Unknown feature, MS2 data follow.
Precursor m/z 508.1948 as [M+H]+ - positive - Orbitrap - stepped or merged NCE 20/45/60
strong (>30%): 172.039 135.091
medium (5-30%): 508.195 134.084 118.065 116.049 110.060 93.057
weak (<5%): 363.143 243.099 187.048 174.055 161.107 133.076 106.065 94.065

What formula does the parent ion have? C27H25F3N5O2+. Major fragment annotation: 172.039 C10H6NO2+; 161.107 C10H13N2+; 135.091 C8H11N2+; 118.065 C8H8N+; 116.049 C8H6N+. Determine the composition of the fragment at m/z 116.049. C8H6N+. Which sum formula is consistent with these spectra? C27H24F3N5O2. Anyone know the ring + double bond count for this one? 17. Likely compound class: Anilides. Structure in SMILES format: O=C(Nc1cc(C(F)(F)F)ccc1N1CCN(Cc2ccccn2)CC1)c1ccc(-c2ccncc2)o1. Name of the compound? SPHINX31.
